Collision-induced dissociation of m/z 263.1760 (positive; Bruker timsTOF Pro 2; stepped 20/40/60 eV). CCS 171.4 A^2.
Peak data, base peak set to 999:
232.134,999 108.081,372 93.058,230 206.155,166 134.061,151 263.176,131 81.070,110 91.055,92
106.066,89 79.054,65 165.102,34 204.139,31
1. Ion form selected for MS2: [M+H]+
2. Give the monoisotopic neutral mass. 262.1681
3. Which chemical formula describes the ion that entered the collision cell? C15H23N2O2+
4. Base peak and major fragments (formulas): 232.134 C14H18NO2+, 206.155 C13H20NO+, 134.061 C8H8NO+, 108.081 C7H10N+, 106.066 C7H8N+, 91.055 C7H7+, 81.070 C6H9+, 79.054 C6H7+
5. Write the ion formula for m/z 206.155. C13H20NO+
6. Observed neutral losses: CH5N (methylamine) to 232.134
7. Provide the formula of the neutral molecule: C15H22N2O2
8. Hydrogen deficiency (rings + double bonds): 6
9. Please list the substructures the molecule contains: amide; benzene ring
10. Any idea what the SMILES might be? c1ccc(C(=O)NC)c(C)c1NC(=O)CCC(C)C
